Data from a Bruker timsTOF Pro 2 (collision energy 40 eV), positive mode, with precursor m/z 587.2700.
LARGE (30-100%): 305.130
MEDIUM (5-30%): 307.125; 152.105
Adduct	[2M+Na]+
Neutral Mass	282.1402
Precursor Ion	C28H44N4NaO4S2+
Fragments	152.105 C7H15NNaO+
Formula	C14H22N2O2S
Rdbe	5
Groups	alcohol; urea; thiophene
Smiles	Cc1ccsc1CNC(=O)NC1CCCCC1CO
